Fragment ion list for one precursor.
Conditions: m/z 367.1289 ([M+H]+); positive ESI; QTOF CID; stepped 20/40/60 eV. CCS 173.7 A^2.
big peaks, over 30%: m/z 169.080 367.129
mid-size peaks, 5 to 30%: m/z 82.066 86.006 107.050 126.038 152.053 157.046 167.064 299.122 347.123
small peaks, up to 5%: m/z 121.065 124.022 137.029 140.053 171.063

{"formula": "C18H20F2N2O2S", "smiles": "O=C(CCc1ccc(OC(F)F)cc1)N1CCC(c2nccs2)CC1"}
